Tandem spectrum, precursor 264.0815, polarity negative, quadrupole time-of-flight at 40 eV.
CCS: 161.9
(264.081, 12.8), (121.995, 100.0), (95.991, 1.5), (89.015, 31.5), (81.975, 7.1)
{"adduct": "[M-H]-", "formula": "C12H15N3O2S", "fragments": "121.995 C5H2N2S-", "smiles": "CC1CN(CC(=O)Nc2sccc2C#N)CCO1"}
